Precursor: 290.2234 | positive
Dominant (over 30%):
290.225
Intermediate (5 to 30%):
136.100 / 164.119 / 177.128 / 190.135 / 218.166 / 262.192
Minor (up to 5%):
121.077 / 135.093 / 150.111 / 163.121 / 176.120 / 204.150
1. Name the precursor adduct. [M+H]+
2. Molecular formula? C17H27N3O
3. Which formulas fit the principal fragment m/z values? 262.192 C15H24N3O+, 218.166 C13H20N3+, 164.119 C9H14N3+
4. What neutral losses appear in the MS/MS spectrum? C2H4 (ethylene) to 262.192
5. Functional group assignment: piperidine; pyrimidine
6. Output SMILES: CCc1cc(N2CCC(OC3CCC3)CC2)nc(CC)n1
7. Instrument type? Bruker timsTOF Pro 2
8. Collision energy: 20/40/60 eV combined
9. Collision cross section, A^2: 179.1
